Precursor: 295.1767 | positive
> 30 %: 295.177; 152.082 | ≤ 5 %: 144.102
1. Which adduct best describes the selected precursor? [M+H]+
2. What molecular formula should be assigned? C14H22N4O3
3. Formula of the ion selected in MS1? C14H23N4O3+
4. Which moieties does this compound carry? urea; morpholine; pyrazole
5. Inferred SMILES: c1c(CC)nn(C)c1NC(=O)N1CCOC2(CCOC2)C1
6. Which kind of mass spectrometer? Bruker timsTOF Pro 2
7. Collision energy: 20 eV
8. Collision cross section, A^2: 171.1
